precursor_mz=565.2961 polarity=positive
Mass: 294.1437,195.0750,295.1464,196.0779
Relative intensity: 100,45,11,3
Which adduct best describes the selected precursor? [2M+Na]+
Molecular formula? C12H21N3O4
Candidate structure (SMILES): CC(C)N(CC(=O)O)C(=O)C1CCCN(C(N)=O)C1
Instrument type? Bruker timsTOF Pro 2
Energy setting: 20/40/60 eV combined
Collision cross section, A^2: 223.1
